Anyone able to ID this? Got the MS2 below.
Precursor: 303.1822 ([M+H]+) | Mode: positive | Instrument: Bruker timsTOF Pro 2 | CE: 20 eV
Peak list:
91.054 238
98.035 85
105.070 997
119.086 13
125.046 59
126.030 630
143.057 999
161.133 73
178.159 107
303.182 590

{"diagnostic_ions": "91.054 = benzyl/tropylium", "formula": "C16H22N4O2", "groups": "amide; benzene ring", "smiles": "CC(C)(C)C(Cc1ccccc1)NC(=O)Cn1cn[nH]c1=O", "name": "N-(3,3-dimethyl-1-phenylbutan-2-yl)-2-(5-oxo-4,5-dihydro-1H-1,2,4-triazol-4-yl)acetamide"}
